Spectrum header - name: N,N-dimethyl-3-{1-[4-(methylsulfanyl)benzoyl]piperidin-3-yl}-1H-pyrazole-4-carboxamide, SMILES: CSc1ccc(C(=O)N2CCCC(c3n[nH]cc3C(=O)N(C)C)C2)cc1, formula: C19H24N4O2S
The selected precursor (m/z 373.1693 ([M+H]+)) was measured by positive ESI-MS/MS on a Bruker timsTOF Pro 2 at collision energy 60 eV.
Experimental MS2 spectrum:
mz,intensity
77.0384,10
79.0541,28
97.0104,3
108.0033,3
123.0264,42
125.0222,2
151.0216,100
153.0173,5
Collision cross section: 190.6
